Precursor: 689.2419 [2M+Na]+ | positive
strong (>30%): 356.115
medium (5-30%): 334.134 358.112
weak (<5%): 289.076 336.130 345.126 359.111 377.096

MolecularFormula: C15H19N5O2S
Instrument: Bruker timsTOF Pro 2
Collision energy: 20 eV
Collision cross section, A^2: 251.4
